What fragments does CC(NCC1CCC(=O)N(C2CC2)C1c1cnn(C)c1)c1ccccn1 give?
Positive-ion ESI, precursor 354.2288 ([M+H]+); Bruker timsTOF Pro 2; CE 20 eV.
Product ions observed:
(106.066, 11) "C7H8N+", (135.093, 100) "C8H11N2+", (232.146, 3) "C13H18N3O+", (297.171, 14) "C17H21N4O+", (354.230, 9) "C20H28N5O+"
Collision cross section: 184.7
